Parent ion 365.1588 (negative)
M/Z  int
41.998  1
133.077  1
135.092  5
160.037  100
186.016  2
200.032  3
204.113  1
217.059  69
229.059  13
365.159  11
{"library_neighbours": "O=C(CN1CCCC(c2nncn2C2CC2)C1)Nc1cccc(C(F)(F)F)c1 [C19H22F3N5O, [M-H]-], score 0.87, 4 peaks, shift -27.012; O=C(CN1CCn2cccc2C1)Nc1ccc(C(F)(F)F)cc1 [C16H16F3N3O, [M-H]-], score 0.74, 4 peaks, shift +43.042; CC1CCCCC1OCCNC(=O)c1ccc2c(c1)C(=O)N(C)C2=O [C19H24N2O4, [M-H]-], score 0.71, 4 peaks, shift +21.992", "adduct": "[M-H]-", "neutral_mass": "366.1667", "candidate_formulas": "C12H23FN6O6 (-0.6 ppm), C20H27FO3S (-1.1 ppm), C18H21F3N4O (-1.8 ppm); 35 CHNOPSFCl formulas within 5 ppm", "formula": "C18H21F3N4O", "fragments": "160.037 C7H5F3N-, 135.092 C8H11N2-", "smiles": "Cn1nccc1C1CCCN(CC(=O)Nc2cccc(C(F)(F)F)c2)C1", "instrument": "Orbitrap ID-X", "collision_energy": "NCE 45%"}
